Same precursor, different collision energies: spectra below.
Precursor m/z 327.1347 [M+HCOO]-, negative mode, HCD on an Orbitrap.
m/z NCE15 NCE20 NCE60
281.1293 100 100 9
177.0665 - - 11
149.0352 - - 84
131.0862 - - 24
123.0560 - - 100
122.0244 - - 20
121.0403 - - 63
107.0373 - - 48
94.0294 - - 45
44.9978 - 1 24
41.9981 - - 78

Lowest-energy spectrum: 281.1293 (C17H17N2O2-) on top. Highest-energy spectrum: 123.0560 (C6H7N2O-) on top.
Question: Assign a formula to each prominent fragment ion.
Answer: 281.1293 C17H17N2O2-, 177.0665 C9H9N2O2-, 149.0352 C7H5N2O2-, 131.0862 C10H11-, 123.0560 C6H7N2O-, 121.0403 C6H5N2O-, 107.0373 C6H5NO-, 94.0294 C5H4NO-
Question: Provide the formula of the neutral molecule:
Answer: C17H18N2O2
Question: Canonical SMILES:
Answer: CC1(c2ccccc2)CC1C(=O)NCc1cncc(O)c1
